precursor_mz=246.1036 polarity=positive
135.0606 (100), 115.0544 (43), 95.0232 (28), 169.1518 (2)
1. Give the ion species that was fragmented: [M+H]+
2. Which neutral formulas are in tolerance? C13H12FN3O (-0.5 ppm), C5H14ClF2N7 (-1.6 ppm), C7H14F3N3O3 (-9.8 ppm); 14 CHNOPSFCl formulas within 10 ppm
3. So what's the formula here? C13H12FN3O
4. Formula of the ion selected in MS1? C13H13FN3O+
5. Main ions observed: 135.0606 C9H8F+, 115.0544 C9H7+, 95.0232 C4H3N2O+
6. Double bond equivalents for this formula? 9
7. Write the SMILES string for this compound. O=C(NC1CCc2c(F)cccc21)c1cc[nH]n1
8. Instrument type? Bruker timsTOF Pro 2
9. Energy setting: 40 eV
10. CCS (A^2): 236.7
